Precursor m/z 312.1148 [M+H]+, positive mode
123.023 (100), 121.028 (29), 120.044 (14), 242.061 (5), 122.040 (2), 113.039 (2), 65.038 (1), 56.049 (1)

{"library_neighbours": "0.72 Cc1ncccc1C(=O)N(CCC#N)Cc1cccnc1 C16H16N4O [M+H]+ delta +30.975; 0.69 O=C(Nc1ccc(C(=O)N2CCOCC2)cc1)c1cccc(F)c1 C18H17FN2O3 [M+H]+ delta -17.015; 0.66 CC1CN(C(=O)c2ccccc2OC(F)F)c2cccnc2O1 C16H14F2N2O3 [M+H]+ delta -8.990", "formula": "C17H14FN3O2", "precursor_ion": "C17H15FN3O2+", "fragments": "120.044 C7H6NO+", "smiles": "CCc1nnc(-c2ccc(NC(=O)c3ccc(F)cc3)cc2)o1", "instrument": "Orbitrap ID-X", "collision_energy": "60% (normalized)"}
